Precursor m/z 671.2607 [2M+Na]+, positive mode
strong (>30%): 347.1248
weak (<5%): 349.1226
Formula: C15H21ClN4O2
Instrument: Bruker timsTOF Pro 2
Collision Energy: 20/40/60 eV combined
Ccs: 229.7
